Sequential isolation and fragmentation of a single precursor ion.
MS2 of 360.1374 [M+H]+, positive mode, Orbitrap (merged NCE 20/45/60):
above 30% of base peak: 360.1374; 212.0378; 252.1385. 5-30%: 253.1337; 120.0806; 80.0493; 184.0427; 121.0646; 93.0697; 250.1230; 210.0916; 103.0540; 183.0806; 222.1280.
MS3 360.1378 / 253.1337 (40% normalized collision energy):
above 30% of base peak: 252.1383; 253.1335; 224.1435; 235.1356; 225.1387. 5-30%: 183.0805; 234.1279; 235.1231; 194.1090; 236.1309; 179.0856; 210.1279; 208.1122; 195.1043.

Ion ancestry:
C18H22N3O3S+, minus C2H5NO2S gives C16H17N2O+
- Predicted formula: C18H21N3O3S
- Library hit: 3,4-dimethyl-5-[2-(pyridin-4-yl)pyrrolidine-1-carbonyl]benzene-1-sulfonamide
- Structure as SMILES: Cc1cc(S(N)(=O)=O)cc(C(=O)N2CCCC2c2ccncc2)c1C
